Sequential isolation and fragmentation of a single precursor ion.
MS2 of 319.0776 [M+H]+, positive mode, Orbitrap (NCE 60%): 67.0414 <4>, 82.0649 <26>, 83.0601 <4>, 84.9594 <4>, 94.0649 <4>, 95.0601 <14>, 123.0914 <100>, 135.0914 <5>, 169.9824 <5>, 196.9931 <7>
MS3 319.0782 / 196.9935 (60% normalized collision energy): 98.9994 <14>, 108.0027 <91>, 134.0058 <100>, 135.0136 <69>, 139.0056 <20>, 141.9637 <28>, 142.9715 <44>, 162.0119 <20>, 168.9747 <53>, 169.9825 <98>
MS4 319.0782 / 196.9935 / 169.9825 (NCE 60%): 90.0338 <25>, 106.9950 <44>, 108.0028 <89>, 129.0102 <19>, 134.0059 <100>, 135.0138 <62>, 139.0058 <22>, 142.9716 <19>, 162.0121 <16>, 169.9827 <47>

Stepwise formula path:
C15H16ClN4S+, minus C7H10N2 gives C8H6ClN2S+, minus CHN gives C7H5ClNS+
Question: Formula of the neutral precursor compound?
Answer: C15H15ClN4S
Question: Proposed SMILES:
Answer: Cc1nccn1CC1CN(c2nc3ccc(Cl)cc3s2)C1
